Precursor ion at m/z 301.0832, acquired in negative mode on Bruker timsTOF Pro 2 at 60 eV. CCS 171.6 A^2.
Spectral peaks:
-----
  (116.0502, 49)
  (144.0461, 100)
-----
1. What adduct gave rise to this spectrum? [M-H]-
2. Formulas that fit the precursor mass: C15H14N2O5 (+0.7 ppm), C16H18N2S2 (-2.2 ppm), C12H15FN2O6 (-3.1 ppm), C13H19O6P (-4.8 ppm), C8H19N2O8P (+8.5 ppm); 52 CHNOPSFCl formulas within 10 ppm
3. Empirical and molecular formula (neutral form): C15H14N2O5
4. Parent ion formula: C15H13N2O5-
5. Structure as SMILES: O=C(NC1CCOC1C(=O)O)c1cc(O)nc2ccccc12
